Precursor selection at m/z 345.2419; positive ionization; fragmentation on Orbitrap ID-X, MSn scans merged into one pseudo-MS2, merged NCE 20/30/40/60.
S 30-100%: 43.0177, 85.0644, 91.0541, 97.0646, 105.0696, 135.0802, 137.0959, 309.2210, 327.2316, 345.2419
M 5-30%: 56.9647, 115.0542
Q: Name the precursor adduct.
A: [M+H]+
Q: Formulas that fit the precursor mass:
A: C12H30F2N6O3 (-0.4 ppm), C17H33ClN4O (+1.0 ppm), C22H32O3 (-1.5 ppm), C17H32F4O2 (+2.3 ppm), C15H29FN6O2 (+3.0 ppm); 9 CHNOPSFCl formulas within 5 ppm
Q: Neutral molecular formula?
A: C22H32O3
Q: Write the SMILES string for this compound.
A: C1C(C)C2=CC(=O)CCC2(C)C2C(O)CC3(C)C(C(C)=O)CCC3C12
Q: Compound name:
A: medrysone
